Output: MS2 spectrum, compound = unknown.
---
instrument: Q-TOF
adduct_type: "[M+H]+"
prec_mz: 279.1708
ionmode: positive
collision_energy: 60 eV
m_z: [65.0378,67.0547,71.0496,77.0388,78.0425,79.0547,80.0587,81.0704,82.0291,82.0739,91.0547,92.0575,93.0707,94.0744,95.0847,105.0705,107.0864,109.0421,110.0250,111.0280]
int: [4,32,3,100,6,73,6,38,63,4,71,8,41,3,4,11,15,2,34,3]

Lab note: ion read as [M+H]+, so M = 279.1708 - 1.0073 = 278.1635 Da.
Searched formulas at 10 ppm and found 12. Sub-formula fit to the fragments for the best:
C8H22N8OS -0.7 ppm, 62%
C15H22N2O3 +1.7 ppm, 97%
C13H19FN6 -7.2 ppm, 87%
No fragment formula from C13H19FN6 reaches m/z 110.0250, yet C15H22N2O3 explains it as C5H4NO2+.
The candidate C15H22N2O3 wins on explained fragment intensity; error +1.7 ppm, RDBE 6.
Which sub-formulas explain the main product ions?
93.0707 C7H9+, loss of C8H14N2O3
91.0547 C7H7+, loss of C8H16N2O3
82.0291 C4H4NO+, loss of C11H19NO2
79.0547 C6H7+, loss of C9H16N2O3
77.0388 C6H5+, loss of C9H18N2O3
Pieces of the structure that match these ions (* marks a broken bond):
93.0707 *CC1(*)CCCCC1
82.0291 *Cc1ccon1
79.0547 *C1(*)CCCCC1
Annotation: O=C(Cc1ccon1)NC1CCOC2(CCCCC2)C1, C15H22N2O3
